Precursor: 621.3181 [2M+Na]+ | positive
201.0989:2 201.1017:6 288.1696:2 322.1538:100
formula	C17H21N3O2
precursor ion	C34H42N6NaO4+
fragments	322.1538 C17H21N3NaO2+; 201.1017 C12H13N2O+
groups	amide, methoxy, benzene ring, imidazole
smiles	C=CCCC(=O)NC(c1ccc(OC)cc1)c1nccn1C
instrument	Bruker timsTOF Pro 2
collision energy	stepped 20/40/60 eV
ccs	253.8
